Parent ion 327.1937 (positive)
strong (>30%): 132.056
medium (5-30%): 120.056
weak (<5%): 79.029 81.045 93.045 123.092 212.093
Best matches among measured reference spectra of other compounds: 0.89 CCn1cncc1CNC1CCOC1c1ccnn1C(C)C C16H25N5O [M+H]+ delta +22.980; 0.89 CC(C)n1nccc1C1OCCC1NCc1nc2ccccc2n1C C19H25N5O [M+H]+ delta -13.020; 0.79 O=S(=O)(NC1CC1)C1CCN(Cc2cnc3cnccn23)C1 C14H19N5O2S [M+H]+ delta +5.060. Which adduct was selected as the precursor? [M+H]+. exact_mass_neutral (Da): 326.1855. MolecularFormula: C17H22N6O. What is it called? (2S,3S)-N-({imidazo[1,2-a]pyrazin-3-yl}methyl)-2-[1-(propan-2-yl)-1H-pyrazol-5-yl]oxolan-3-amine. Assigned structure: CC(C)n1nccc1C1OCCC1NCc1cnc2cnccn12. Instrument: Bruker timsTOF Pro 2. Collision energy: 40 eV. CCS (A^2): 172.5.
